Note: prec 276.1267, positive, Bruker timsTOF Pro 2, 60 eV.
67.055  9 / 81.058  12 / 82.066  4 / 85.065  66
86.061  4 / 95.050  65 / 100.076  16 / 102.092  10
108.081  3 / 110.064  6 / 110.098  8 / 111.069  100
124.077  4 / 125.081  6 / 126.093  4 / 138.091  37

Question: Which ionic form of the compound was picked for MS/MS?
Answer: [M+H]+
Question: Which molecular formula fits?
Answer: C12H21NO4S
Question: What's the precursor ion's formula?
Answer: C12H22NO4S+
Question: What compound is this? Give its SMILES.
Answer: CC1COCCN1C(=O)C1(S(C)(=O)=O)CCCC1
